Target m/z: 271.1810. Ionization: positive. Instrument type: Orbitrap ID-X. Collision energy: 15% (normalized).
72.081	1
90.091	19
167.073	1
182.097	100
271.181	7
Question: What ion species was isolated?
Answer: [M+H]+
Question: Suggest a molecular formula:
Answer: C17H22N2O
Question: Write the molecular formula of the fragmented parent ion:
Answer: C17H23N2O+
Question: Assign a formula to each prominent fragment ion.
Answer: 182.097 C13H12N+, 90.091 C4H12NO+
Question: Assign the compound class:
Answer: Benzene and substituted derivatives / Benzylethers
Question: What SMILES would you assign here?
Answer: CN(C)CCOC(C)(c1ccccc1)c1ccccn1
Question: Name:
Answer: UNII-WC177DTO9Q
